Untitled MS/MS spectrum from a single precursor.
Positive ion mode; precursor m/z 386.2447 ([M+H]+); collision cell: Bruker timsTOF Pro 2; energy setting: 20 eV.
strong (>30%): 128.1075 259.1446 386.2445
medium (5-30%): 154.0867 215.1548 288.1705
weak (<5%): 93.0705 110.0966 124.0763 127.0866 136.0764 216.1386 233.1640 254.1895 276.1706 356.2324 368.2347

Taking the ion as [M+H]+, the neutral mass is 386.2447 - 1.0073 = 385.2374 Da.
Entry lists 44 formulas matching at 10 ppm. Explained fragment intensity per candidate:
C15H31N9OS +0.5 ppm, 95%
C22H31N3O3 +2.3 ppm, 100%
C12H29F2N9O3 +3.3 ppm, 91%
Consensus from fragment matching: C22H31N3O3 (+2.3 ppm error, RDBE 9).
Fragment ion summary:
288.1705 C16H22N3O2+, loss of C6H10O
276.1706 C15H22N3O2+, loss of C7H10O
259.1446 C15H19N2O2+, loss of C7H13NO
233.1640 C14H21N2O+, loss of C8H11NO2
215.1548 C14H19N2+, loss of C8H13NO3
154.0867 C8H12NO2+, loss of C14H20N2O
136.0764 C8H10NO+, loss of C14H22N2O2
128.1075 C7H14NO+, loss of C15H18N2O2
127.0866 C6H11N2O+, loss of C16H21NO2
Correct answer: O=C(CCc1ccccc1)N1CCC(NC(=O)N2CCC3(CCO3)CC2)CC1 with formula C22H31N3O3
